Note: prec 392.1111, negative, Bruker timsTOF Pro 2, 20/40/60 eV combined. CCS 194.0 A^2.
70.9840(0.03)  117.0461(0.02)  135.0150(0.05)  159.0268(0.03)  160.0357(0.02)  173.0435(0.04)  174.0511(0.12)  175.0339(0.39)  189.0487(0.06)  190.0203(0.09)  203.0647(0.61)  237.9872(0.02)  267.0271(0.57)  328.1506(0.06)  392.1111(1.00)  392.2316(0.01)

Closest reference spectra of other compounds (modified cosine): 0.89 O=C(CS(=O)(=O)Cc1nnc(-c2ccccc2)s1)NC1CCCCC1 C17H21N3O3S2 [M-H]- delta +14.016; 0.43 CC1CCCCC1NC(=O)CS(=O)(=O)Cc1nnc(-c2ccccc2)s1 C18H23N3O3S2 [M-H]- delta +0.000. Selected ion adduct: [M-H]-. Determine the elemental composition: C18H23N3O3S2. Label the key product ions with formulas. 267.0271 C11H11N2O2S2-, 175.0339 C9H7N2S-. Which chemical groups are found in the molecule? amide; sulfone; benzene ring. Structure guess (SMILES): CC(C(=O)NC1CCCCC1)S(=O)(=O)Cc1nnc(-c2ccccc2)s1.
